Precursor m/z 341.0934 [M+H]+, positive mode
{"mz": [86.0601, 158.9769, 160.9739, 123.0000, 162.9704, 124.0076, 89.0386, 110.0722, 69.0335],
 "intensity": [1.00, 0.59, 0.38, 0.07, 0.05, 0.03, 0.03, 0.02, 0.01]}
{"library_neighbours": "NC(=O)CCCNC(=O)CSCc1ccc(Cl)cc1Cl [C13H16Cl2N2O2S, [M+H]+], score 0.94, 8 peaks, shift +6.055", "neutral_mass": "340.0858", "formula": "C15H18Cl2N4O", "precursor_ion": "C15H19Cl2N4O+", "fragments": "86.0601 C4H8NO+", "smiles": "Clc1cccc(Cl)c1C(C)(C)NC(=O)CCCn1cncn1", "instrument": "Bruker timsTOF Pro 2", "collision_energy": "60 eV", "ccs": "169.3"}
